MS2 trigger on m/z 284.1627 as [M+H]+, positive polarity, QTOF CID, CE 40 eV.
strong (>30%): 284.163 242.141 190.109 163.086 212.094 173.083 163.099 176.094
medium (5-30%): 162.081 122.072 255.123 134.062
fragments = 190.109 C9H12N5+, 176.094 C8H10N5+, 173.083 C9H9N4+, 163.099 C8H11N4+, 163.086 C7H9N5+
formula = C14H17N7
rdbe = 10
smiles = CCCc1cc(N(C)Cc2ncccn2)n2ncnc2n1
